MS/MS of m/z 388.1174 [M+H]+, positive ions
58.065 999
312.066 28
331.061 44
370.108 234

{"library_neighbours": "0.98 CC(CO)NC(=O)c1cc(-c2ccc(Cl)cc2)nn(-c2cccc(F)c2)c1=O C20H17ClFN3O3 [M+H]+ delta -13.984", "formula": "C18H18ClN5O3", "fragments": "370.108 C18H17ClN5O2+; 58.065 C3H8N+", "smiles": "CC(CO)NC(=O)c1cc(-c2ccc(Cl)cc2)nn(-c2cnn(C)c2)c1=O", "instrument": "Orbitrap ID-X", "collision_energy": "NCE 20%"}
